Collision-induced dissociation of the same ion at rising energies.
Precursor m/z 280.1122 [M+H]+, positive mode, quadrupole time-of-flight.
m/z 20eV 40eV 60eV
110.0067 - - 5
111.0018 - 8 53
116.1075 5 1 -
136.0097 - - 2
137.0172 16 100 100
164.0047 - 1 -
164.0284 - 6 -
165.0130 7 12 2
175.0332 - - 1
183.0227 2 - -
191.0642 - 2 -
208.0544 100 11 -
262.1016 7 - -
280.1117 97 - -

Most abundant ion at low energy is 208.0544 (C9H10N3OS+); at high energy it is 137.0172 (C6H5N2S+).
FRAGMENTS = 208.0544 C9H10N3OS+, 165.0130 C7H5N2OS+, 137.0172 C6H5N2S+
FORMULA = C13H17N3O2S
SMILES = CC1(C)COCCN1C(=O)Cc1cn2ccsc2n1
NAME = 1-(3,3-dimethylmorpholin-4-yl)-2-{imidazo[2,1-b][1,3]thiazol-6-yl}ethan-1-one
